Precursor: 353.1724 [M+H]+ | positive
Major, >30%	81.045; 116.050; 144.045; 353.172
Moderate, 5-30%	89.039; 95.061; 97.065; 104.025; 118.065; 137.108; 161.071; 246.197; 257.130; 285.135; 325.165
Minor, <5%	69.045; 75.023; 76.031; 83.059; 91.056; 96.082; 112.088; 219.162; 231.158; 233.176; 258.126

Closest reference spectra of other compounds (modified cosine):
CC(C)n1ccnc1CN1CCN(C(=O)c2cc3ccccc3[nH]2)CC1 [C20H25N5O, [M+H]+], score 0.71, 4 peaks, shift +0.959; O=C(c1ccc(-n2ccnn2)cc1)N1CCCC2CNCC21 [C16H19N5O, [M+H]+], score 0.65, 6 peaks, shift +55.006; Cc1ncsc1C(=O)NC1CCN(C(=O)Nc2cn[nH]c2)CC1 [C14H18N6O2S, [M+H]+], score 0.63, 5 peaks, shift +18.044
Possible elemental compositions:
C15H29FN2O2S2 (-0.9 ppm), C18H20N6O2 (+1.0 ppm), C10H24N8O4S (+2.8 ppm), C16H19F3N6 (+7.9 ppm); 60 CHNOPSFCl formulas within 10 ppm
Which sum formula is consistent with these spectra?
C18H20N6O2
Peak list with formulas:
144.045 C9H6NO+, 116.050 C8H6N+, 81.045 C4H5N2+
Inferred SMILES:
O=C(NC1CC(Cn2ccnc2)CC1O)c1ccc(-n2ccnn2)cc1
Which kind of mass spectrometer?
Bruker timsTOF Pro 2
Energy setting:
20/40/60 eV combined
CCS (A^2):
194.2
